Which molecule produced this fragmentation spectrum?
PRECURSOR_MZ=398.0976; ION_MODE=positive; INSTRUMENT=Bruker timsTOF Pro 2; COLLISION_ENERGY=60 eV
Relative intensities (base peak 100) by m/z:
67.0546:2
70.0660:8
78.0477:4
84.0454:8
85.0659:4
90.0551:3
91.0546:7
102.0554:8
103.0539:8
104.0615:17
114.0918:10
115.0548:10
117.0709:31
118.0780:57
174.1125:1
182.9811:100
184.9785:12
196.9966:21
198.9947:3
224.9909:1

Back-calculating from [M+H]+, 398.0976 - 1.0073 yields a neutral mass of 397.0903 Da.
Elemental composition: C18H24BrNO4, +3.7 ppm, RDBE 7.
Reading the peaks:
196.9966 C9H10Br+, loss of C9H15NO4
182.9811 C8H8Br+, loss of C10H17NO4
118.0780 C9H10+, loss of C9H15BrNO4
117.0709 C9H9+, loss of C9H16BrNO4
115.0548 C9H7+, loss of C9H18BrNO4
114.0918 C6H12NO+, loss of C12H13BrO3
104.0615 C8H8+, loss of C10H17BrNO4
84.0454 C4H6NO+, loss of C14H19BrO3
70.0660 C4H8N+, loss of C14H17BrO4
Assign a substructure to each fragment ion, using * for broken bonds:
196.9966 *CCc1ccc(Br)c(C)c1
182.9811 *Cc1ccc(Br)c(C)c1
118.0780 *CCc1ccc(*)c(C)c1
117.0709 *CCc1ccc(*)c(C)c1
Our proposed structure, Cc1cc(CCC(=O)N(CCC(=O)O)C2CCOCC2)ccc1Br, matches the formula C18H24BrNO4.
